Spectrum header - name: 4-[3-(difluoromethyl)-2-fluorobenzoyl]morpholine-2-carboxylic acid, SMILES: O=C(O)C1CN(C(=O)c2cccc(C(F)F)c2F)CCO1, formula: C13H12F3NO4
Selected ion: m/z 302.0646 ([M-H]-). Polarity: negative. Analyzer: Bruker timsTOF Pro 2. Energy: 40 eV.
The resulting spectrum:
high: 145.027 [C7H4F3-]	125.020 [C7H3F2-]. mid: 105.015 [C7H2F-].
